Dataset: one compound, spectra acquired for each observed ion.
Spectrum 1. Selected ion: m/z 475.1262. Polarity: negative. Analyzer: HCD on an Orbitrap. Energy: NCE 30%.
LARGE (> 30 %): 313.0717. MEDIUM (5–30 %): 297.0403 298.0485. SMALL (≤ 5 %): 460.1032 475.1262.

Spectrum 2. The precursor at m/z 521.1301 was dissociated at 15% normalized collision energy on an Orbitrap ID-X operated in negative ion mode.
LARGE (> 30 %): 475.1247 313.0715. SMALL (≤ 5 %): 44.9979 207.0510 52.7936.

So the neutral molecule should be 476.1335 from 475.1262 as [M-H]-; 476.1319 from 521.1301 as [M+HCOO]-.
FORMULA	C23H24O11
FRAGMENTS	from the [M-H]- precursor, 313.0717 C17H13O6-, 298.0485 C16H10O6-, 297.0403 C16H9O6-
NAME	linaroside
SMILES	COc1ccc(-c2cc(=O)c3c(O)c(OC)c(OC4OC(CO)C(O)C(O)C4O)cc3o2)cc1
REPORTED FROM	Linaria sessilis, Linaria kokanica, Lantana camara, Linaria kurdica
